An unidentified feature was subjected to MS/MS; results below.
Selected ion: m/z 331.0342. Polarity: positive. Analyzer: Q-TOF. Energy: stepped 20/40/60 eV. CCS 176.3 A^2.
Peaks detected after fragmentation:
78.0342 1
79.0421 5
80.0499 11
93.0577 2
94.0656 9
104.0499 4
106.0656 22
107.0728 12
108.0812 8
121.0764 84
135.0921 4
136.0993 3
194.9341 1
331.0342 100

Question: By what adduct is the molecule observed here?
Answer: [M+H]+
Question: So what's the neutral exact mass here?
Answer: 330.0263
Question: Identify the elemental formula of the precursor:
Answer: C13H16ClN2O2S2+
Question: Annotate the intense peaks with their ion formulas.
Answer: 121.0764 C7H9N2+; 107.0728 C7H9N+; 106.0656 C7H8N+
Question: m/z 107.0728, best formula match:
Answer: C7H9N+
Question: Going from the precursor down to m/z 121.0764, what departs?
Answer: C6H7ClO2S2
Question: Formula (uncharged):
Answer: C13H15ClN2O2S2
Question: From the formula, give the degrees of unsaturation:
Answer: 7
Question: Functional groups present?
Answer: sulfonamide, pyridine, thiophene, aryl chloride
Question: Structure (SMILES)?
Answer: Cc1cc(S(=O)(=O)N(C)C(C)c2cccnc2)sc1Cl
Question: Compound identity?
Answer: 5-chloro-N,4-dimethyl-N-[1-(pyridin-3-yl)ethyl]thiophene-2-sulfonamide
